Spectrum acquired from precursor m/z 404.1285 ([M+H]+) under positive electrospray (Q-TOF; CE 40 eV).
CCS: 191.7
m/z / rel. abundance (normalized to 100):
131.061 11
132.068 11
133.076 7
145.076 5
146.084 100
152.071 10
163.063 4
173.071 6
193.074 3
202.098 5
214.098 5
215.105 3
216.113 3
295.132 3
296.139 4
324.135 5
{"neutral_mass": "403.1202", "precursor_ion": "C19H22N3O5S+", "fragments": "214.098 C12H12N3O+; 202.098 C11H12N3O+; 173.071 C10H9N2O+; 152.071 C8H10NO2+; 146.084 C9H10N2+; 133.076 C8H9N2+; 132.068 C8H8N2+; 131.061 C8H7N2+", "formula": "C19H21N3O5S", "rdbe": "11", "groups": "amide; sulfone; benzene ring; morpholine; furan; imidazole", "smiles": "CS(=O)(=O)Cc1nc2ccccc2n1CC(=O)N1CCOCC1c1ccco1"}
